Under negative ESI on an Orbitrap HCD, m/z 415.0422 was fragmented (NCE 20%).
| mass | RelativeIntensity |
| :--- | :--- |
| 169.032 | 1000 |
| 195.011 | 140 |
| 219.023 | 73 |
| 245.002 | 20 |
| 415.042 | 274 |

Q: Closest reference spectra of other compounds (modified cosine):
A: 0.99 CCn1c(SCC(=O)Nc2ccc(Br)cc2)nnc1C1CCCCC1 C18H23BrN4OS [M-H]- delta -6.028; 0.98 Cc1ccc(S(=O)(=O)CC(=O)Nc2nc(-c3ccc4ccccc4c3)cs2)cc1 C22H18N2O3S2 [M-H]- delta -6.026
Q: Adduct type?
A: [M-H]-
Q: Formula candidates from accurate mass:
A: C11H17F4O10P (-0.2 ppm), C19H16N2O5S2 (-1.4 ppm), C25H11F3OS (+2.9 ppm); 150 CHNOPSFCl formulas within 5 ppm
Q: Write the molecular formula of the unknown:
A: C19H16N2O5S2
Q: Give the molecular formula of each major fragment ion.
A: 219.023 C10H7N2O2S-; 195.011 C9H7O3S-; 169.032 C8H9O2S-
Q: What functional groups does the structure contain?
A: amide, sulfone, benzene ring, thiazole
Q: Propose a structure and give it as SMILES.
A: Cc1ccc(S(=O)(=O)CC(=O)Nc2nc(-c3ccc4c(c3)OCO4)cs2)cc1
